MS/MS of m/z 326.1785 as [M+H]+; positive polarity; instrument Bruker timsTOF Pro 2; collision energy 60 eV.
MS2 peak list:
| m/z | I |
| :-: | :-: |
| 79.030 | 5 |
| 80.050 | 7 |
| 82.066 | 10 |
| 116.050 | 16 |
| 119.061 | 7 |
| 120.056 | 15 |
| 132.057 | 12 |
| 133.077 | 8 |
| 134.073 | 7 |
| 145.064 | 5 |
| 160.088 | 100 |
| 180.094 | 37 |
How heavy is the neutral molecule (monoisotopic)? 325.1703
Looking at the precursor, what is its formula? C18H21FN5+
Which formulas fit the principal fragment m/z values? 180.094 C9H11FN3+, 160.088 C9H10N3+, 116.050 C8H6N+
m/z 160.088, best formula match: C9H10N3+
The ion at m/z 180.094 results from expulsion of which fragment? C9H10N2
Which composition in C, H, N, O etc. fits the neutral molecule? C18H20FN5
DBE: 11
Does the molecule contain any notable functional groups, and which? tertiary amine; aniline nitrogen; nitrile; benzene ring; pyrrolidine; pyrimidine
In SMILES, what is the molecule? CN(Cc1cccc(C#N)c1)CC1CC(F)CN1c1ccncn1
